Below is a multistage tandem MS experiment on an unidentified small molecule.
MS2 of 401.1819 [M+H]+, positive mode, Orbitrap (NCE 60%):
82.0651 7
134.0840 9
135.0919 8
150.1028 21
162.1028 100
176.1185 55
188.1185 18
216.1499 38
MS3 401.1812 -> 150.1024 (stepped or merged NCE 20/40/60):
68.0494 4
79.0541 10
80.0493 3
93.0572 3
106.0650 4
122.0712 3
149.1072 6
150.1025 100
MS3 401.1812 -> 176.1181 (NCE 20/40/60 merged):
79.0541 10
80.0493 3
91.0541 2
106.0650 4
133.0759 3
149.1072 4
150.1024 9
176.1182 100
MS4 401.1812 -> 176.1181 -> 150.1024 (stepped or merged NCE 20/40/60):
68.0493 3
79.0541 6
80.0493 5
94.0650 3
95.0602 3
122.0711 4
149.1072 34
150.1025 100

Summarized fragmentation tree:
C21H26FN4OS+ -(C13H14FNOS)-> C8H12N3+
C21H26FN4OS+ -(C11H12FNOS)-> C10H14N3+ -(C2H2)-> C8H12N3+
1. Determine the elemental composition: C21H25FN4OS
2. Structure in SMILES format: O=C(CSc1ccc(F)cc1)NC1CCN(c2cc3c(nn2)CCCC3)CC1
